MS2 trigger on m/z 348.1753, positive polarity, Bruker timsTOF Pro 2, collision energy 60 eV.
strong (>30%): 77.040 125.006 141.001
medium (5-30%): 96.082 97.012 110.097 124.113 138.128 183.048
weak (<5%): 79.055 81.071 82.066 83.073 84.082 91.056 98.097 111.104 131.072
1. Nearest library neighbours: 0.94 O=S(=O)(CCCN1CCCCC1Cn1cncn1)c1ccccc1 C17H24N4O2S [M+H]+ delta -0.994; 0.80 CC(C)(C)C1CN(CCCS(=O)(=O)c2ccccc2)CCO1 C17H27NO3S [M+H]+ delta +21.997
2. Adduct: [M+H]+
3. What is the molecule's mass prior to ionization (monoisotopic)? 347.1667
4. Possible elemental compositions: C9H26ClN7O5 (-1.1 ppm), C18H25N3O2S (+3.7 ppm), C15H29N3O2S2 (-6.0 ppm), C20H26ClNO2 (+8.1 ppm); 47 CHNOPSFCl formulas within 10 ppm
5. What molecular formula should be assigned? C18H25N3O2S
6. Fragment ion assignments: 183.048 C9H11O2S+; 141.001 C6H5O2S+; 125.006 C6H5OS+; 96.082 C6H10N+; 77.040 C6H5+
7. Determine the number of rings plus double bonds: 8
8. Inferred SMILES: O=S(=O)(CCCN1CCCCC1Cn1cccn1)c1ccccc1
